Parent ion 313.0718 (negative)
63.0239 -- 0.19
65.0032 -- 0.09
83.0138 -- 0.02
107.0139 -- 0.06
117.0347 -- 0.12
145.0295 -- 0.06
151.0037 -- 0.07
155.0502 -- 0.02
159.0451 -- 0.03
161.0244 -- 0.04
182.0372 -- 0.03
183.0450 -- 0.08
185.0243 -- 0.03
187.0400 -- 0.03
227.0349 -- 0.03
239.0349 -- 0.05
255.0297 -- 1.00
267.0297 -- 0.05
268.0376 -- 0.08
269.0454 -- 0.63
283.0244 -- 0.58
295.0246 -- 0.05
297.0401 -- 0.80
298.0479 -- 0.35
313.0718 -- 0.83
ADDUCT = [M-H]-
NEUTRAL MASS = 314.0790
FORMULA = C17H14O6
FRAGMENTS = 298.0479 C16H10O6-; 297.0401 C16H9O6-; 283.0244 C15H7O6-; 269.0454 C15H9O5-; 268.0376 C15H8O5-; 255.0297 C14H7O5-; 117.0347 C8H5O-; 63.0239 C5H3-
CLASS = Flavonoids
NAME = Velutin
SMILES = COc1cc(O)c2c(=O)cc(-c3ccc(O)c(OC)c3)oc2c1
REPORTED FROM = Lethedon tannensis, Artemisia gmelinii, Vernonanthura nudiflora and others
INSTRUMENT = Orbitrap ID-X, MSn scans merged into one pseudo-MS2
COLLISION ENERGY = stepped or merged NCE 20/40/45/60
